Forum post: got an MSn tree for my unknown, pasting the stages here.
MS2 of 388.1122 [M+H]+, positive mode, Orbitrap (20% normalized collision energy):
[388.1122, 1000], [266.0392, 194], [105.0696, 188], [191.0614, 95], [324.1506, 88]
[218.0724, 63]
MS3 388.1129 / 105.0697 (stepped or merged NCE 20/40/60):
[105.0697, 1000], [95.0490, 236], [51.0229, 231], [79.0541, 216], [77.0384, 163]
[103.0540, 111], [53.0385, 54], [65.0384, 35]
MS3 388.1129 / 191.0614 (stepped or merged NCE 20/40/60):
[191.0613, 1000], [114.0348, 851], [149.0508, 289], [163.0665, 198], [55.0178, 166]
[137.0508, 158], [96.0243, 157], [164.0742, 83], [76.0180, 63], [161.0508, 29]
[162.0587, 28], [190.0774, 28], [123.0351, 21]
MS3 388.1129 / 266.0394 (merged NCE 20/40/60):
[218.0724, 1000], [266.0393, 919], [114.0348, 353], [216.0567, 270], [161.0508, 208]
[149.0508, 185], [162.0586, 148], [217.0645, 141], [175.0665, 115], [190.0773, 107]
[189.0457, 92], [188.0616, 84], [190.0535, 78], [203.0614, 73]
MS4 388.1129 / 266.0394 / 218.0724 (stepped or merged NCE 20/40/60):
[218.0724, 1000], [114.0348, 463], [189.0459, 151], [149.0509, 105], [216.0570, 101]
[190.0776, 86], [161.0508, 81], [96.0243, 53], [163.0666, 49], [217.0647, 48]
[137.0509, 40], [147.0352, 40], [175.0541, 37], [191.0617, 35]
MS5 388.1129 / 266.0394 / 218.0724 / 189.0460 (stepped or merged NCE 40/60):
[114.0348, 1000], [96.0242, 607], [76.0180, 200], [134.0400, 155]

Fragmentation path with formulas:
C19H19FN3O3S+, minus C11H10FN3O3S gives C8H9+
C19H19FN3O3S+, minus C9H11NO2S gives C10H8FN2O+
C19H19FN3O3S+, minus C8H10O gives C11H9FN3O2S+, minus OS gives C11H9FN3O+, minus CH3N gives C10H6FN2O+
{"formula": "C19H18FN3O3S", "smiles": "O=c1c2c(nc3ccc(F)cn13)CCN(S(=O)(=O)Cc1cccc(C)c1)C2"}
